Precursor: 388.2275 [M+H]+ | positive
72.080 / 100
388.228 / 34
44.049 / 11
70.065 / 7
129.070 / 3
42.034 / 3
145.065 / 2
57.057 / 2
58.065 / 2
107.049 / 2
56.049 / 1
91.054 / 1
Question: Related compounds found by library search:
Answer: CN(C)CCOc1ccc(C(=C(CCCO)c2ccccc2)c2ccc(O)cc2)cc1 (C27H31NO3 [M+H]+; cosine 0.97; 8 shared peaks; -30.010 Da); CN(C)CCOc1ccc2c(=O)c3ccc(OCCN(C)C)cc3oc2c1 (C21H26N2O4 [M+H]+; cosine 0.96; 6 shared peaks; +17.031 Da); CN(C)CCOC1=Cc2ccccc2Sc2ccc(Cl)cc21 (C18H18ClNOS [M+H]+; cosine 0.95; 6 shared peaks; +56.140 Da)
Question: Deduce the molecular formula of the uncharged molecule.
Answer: C26H29NO2
Question: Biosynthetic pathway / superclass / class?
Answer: Shikimates and Phenylpropanoids / Flavonoids
Question: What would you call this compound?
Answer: 4-Hydroxytamoxifen
Question: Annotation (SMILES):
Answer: CCC(=C(c1ccc(O)cc1)c1ccc(OCCN(C)C)cc1)c1ccccc1
Question: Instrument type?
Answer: Orbitrap ID-X
Question: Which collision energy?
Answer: stepped or merged NCE 20/45/60
